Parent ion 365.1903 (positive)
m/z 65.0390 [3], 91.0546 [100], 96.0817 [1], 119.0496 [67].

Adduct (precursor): [M+H]+
Determine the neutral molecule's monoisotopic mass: 364.1821
Which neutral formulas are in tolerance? C19H28N2O3S (+2.6 ppm), C20H21FN6 (+5.1 ppm), C16H32N2O3S2 (-6.6 ppm), C16H30Cl2N4O (+9.2 ppm); 56 CHNOPSFCl formulas within 10 ppm
Which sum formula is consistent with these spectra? C19H28N2O3S
Fragment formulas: 119.0496 C8H7O+, 91.0546 C7H7+, 65.0390 C5H5+
Functional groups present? amide, sulfonamide, benzene ring
Putative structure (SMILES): Cc1cccc(C(=O)N2CCCC(N(C3CCC3)S(C)(=O)=O)CC2)c1
Which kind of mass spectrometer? Bruker timsTOF Pro 2
Energy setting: 60 eV
Collision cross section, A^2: 186.1
